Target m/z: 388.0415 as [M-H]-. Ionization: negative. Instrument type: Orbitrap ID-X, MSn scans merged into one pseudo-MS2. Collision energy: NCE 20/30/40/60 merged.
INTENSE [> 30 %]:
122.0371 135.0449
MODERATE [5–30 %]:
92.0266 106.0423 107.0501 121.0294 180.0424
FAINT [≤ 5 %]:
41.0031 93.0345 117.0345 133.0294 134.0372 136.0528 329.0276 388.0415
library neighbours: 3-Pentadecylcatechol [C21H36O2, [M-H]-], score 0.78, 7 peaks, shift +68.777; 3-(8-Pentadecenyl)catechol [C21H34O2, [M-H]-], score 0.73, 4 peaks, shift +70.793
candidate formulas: C19H16ClNO4S (-0.2 ppm), C18H16NO5PS (+0.2 ppm), C11H18Cl2FN5O3S (-0.9 ppm), C9H16F5N3O4S2 (-3.8 ppm); 93 CHNOPSFCl formulas within 5 ppm
formula: C19H16ClNO4S
precursor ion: C19H15ClNO4S-
fragments: 135.0449 C8H7O2-; 121.0294 C7H5O2-; 107.0501 C7H7O-
groups: carboxylic acid, benzene ring, thiazole, aryl chloride
smiles: s1cc(-c2ccccc2Cl)nc1COc1ccc(OCC(=O)O)c(C)c1
